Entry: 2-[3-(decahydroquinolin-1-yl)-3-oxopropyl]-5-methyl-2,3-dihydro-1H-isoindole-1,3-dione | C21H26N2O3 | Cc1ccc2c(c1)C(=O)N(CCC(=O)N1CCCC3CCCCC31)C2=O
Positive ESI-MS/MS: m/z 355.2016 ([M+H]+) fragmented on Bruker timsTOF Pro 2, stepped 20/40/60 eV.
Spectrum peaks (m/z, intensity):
m/z 355.202 ... 0.27; 216.066 ... 0.29; 174.056 ... 1.00; 147.045 ... 0.08; 140.144 ... 0.24; 119.050 ... 0.02; 91.055 ... 0.03; 81.070 ... 0.06.
